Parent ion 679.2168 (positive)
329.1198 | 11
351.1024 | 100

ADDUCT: [2M+Na]+
FORMULA: C17H14F2N4O
FRAGMENTS: 351.1024 C17H14F2N4NaO+
INSTRUMENT: Bruker timsTOF Pro 2
COLLISION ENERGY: 40 eV
CCS: 254.0
